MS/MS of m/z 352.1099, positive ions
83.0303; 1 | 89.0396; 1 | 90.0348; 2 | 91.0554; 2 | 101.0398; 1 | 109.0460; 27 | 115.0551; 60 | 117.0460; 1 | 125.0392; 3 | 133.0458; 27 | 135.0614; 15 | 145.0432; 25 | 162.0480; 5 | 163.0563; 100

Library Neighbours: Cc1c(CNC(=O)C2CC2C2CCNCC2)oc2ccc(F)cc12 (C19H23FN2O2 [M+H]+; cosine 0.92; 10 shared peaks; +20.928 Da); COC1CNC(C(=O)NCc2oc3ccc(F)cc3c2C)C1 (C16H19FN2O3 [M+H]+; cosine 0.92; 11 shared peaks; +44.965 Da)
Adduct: [M+H]+
Neutral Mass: 351.1019
Candidate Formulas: C19H14FN3O3 (+2.0 ppm), C10H24F2N3O2PS2 (+3.0 ppm), C16H18ClF4NO (+3.8 ppm), C22H13N3O2 (+5.3 ppm); 98 CHNOPSFCl formulas within 10 ppm
Formula: C19H14FN3O3
Rdbe: 14
Smiles: Cc1c(CNC(=O)c2nc3ccccc3c(=O)[nH]2)oc2ccc(F)cc12
Instrument: Bruker timsTOF Pro 2
Collision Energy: 60 eV
Ccs: 249.9
